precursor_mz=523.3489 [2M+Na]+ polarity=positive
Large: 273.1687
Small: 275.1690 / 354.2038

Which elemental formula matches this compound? C13H22N4O
Rings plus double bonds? 5
Instrument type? Bruker timsTOF Pro 2
Energy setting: 20/40/60 eV combined
Collision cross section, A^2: 227.5
